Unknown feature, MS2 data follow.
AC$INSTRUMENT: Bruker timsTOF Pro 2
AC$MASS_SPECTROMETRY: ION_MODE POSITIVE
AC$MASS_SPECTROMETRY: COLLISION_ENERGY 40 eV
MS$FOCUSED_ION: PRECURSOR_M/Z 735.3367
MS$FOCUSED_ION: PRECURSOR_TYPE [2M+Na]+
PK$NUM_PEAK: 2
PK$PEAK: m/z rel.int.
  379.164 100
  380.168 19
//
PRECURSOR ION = C40H48N4NaO8+
FRAGMENTS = 379.164 C20H24N2NaO4+
FORMULA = C20H24N2O4
RDBE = 10
GROUPS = amide; methoxy; benzene ring
SMILES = COc1cccc(C(=O)N(C)C)c1OCC(=O)Nc1ccc(C)cc1C
NAME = 2-{[(2,4-dimethylphenyl)carbamoyl]methoxy}-3-methoxy-N,N-dimethylbenzamide
